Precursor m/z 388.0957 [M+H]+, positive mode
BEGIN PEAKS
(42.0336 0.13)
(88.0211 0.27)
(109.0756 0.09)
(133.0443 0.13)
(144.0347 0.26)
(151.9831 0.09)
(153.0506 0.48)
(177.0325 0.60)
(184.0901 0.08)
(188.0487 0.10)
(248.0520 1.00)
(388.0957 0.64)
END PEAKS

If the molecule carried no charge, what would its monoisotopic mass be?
387.0887
Give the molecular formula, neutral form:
C16H19F2N3O2S2
Q: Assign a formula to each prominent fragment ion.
248.0520 C8H14N3O2S2+; 153.0506 C9H7F2+; 133.0443 C9H6F+; 88.0211 C3H6NS+; 42.0336 C2H4N+
SMILES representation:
Cc1nc(S(=O)(=O)N2CCSC(c3cc(F)ccc3F)CC2)cn1C
MS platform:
Orbitrap ID-X
CE:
merged NCE 20/30/60
